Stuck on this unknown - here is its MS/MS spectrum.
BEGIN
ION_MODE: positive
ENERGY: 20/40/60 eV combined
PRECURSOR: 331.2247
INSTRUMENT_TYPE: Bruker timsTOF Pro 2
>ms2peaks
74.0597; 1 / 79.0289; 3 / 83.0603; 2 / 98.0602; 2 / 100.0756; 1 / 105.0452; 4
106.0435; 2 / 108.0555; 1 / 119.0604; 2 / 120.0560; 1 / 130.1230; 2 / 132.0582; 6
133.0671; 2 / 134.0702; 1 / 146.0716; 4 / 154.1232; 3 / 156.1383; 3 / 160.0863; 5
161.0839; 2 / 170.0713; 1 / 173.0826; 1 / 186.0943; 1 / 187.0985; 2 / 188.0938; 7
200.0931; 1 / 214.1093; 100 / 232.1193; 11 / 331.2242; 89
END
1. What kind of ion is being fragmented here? [M+H]+
2. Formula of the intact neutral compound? C17H26N6O
3. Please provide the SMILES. Cc1ccn(-c2ccc(NCC3CN(CC(C)C)CCO3)nn2)n1
4. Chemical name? 6-(3-methyl-1H-pyrazol-1-yl)-N-{[4-(2-methylpropyl)morpholin-2-yl]methyl}pyridazin-3-amine
